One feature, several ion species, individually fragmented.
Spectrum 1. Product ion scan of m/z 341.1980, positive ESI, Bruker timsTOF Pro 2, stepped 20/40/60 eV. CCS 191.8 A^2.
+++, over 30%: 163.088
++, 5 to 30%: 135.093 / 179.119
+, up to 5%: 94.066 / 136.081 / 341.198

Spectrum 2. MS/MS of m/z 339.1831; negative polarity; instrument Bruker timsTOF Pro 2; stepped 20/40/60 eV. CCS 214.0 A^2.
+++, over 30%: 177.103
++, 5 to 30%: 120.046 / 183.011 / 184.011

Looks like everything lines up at 340.1907 from 341.1980 as [M+H]+; 340.1904 from 339.1831 as [M-H]- neutral.
formula: C19H24N4O2
fragments: from the [M+H]+ precursor, 179.119 C10H15N2O+, 163.088 C9H11N2O+, 135.093 C8H11N2+
smiles: Cc1cc(C)c(NC(=O)N2CCN(c3ccccc3O)CC2)c(C)n1
name: 4-(2-hydroxyphenyl)-N-(2,4,6-trimethylpyridin-3-yl)piperazine-1-carboxamide
